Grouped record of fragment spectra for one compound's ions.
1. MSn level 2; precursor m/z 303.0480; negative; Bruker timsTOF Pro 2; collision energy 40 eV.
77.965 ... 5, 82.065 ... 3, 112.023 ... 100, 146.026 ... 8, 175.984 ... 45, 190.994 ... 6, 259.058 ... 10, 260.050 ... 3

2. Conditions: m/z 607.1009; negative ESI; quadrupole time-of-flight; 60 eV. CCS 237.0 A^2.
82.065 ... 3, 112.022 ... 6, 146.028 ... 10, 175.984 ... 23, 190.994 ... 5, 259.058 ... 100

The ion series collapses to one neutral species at 304.0553 from 303.0480 as [M-H]-; 304.0541 from 607.1009 as [2M-H]-.
Formula	C11H16N2O4S2
Fragments	from the [M-H]- precursor, 259.058 C10H15N2O2S2-, 190.994 C5H7N2O2S2-, 175.984 C5H6NO2S2-, 112.023 C5H6NS-, 77.965 NO2S-
Smiles	CCc1ncc(S(=O)(=O)N2CC(C)C(C(=O)O)C2)s1
Name	rac-(3R,4R)-1-[(2-ethyl-1,3-thiazol-5-yl)sulfonyl]-4-methylpyrrolidine-3-carboxylic acid
